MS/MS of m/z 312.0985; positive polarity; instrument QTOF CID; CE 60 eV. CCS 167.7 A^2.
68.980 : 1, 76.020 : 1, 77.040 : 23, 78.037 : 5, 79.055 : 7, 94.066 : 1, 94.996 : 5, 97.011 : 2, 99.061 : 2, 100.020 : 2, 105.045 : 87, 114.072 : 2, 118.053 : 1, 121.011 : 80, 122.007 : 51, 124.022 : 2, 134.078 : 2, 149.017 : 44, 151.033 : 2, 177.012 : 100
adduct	[M+H]+
formula	C14H15F2N3OS
precursor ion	C14H16F2N3OS+
rdbe	8
smiles	C1N(C(=O)c2ccc(-c3cc[nH]n3)s2)C(C)CCC1(F)F
